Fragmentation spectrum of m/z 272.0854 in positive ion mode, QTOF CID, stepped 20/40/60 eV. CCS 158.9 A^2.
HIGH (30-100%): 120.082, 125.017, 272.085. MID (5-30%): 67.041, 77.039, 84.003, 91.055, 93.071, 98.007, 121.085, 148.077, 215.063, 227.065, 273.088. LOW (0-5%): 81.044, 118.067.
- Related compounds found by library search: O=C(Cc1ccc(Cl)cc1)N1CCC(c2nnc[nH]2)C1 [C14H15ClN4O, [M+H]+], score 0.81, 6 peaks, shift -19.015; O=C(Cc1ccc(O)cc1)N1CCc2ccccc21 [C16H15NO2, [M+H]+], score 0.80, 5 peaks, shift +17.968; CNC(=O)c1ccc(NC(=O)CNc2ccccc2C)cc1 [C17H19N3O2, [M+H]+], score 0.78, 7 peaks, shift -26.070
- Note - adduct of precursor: [M+H]+
- Possible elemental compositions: C14H13N3OS (+0.7 ppm), C6H9F4N7O (-8.7 ppm), C8H18ClN3O3S (+8.8 ppm); 27 CHNOPSFCl formulas within 10 ppm
- Formula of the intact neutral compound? C14H13N3OS
- Substructure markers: 77.039 = phenyl
- Please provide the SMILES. Cc1ccc(NCc2nc(-c3cccs3)no2)cc1
